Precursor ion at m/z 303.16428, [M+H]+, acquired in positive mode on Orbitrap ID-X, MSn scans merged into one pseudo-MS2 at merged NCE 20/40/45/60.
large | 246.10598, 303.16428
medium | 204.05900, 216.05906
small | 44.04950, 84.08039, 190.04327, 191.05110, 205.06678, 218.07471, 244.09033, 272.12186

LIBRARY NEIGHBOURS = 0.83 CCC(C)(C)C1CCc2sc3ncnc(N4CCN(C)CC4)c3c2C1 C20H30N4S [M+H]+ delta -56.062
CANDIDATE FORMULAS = C11H25F2N2O3P (-0.3 ppm), C10H21F3N4O3 (+1.4 ppm), C16H22N4S (+1.6 ppm), C13H23FN4OS (-2.2 ppm), C15H24ClFN2O (+2.9 ppm); 9 CHNOPSFCl formulas within 5 ppm
FORMULA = C16H22N4S
SMILES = CN1CCN(c2ncnc3sc4c(c23)CCCCC4)CC1
NAME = 3-(4-methylpiperazin-1-yl)-8-thia-4,6-diazatricyclo[7.5.0.0^{2,7}]tetradeca-1(9),2,4,6-tetraene
